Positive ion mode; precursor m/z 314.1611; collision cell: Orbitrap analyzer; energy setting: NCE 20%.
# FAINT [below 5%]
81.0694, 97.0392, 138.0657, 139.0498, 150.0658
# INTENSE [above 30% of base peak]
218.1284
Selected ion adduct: [M+H]+
Determine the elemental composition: C16H19N5O2
Give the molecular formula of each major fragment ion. 218.1284 C12H16N3O+
Double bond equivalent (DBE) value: 10
Elucidated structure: Cc1cnc(C(=O)N2CCC(COc3ncccn3)CC2)cn1
